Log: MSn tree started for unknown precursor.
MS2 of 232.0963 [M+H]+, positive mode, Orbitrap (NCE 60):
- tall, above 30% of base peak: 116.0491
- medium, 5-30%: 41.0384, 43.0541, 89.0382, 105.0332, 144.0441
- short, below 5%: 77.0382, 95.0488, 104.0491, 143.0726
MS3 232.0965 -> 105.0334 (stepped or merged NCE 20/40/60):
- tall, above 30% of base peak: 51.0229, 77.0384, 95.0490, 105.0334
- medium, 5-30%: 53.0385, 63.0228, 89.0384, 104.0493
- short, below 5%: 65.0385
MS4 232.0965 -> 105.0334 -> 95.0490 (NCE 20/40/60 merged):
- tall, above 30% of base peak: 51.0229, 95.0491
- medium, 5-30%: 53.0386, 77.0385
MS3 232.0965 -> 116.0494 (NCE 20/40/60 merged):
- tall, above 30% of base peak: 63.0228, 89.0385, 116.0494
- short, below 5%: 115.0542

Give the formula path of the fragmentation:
C13H14NO3+ -(C5H8O3)-> C8H6N+
- Write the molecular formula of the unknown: C13H13NO3
- Identity: 2-phenyl-5-(propan-2-yl)-1,3-oxazole-4-carboxylic acid
- Elucidated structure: CC(C)c1oc(-c2ccccc2)nc1C(=O)O
